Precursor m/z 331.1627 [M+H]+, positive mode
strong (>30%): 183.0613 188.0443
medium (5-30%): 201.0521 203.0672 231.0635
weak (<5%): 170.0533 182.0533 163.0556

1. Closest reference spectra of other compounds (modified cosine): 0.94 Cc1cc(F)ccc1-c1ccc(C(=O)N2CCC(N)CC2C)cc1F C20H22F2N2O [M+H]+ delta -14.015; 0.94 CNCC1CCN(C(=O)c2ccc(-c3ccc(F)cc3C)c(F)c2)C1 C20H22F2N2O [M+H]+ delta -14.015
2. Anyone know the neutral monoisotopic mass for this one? 330.1544
3. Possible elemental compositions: C11H27FN4O2S2 (-1.6 ppm), C19H20F2N2O (+3.2 ppm), C11H22N8O2S (-9.8 ppm); 43 CHNOPSFCl formulas within 10 ppm
4. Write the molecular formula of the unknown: C19H20F2N2O
5. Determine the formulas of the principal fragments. 231.0635 C14H9F2O+, 203.0672 C13H9F2+, 201.0521 C13H7F2+, 188.0443 C12H6F2+
6. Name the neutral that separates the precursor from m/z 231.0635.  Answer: C5H12N2
7. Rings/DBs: 10
8. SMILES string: Cc1cc(F)ccc1-c1ccc(C(=O)N2CCC(CN)C2)cc1F
9. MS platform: Bruker timsTOF Pro 2
10. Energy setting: 60 eV
11. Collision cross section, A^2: 188.9
